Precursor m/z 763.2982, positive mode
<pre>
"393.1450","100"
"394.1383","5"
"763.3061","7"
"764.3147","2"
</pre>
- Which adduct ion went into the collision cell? [2M+Na]+
- Give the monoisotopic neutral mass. 370.1554
- Anyone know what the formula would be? C18H19FN6O2
- Total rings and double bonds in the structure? 12
- Instrument: Bruker timsTOF Pro 2
- Which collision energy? 20/40/60 eV combined
- Collision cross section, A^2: 272.7
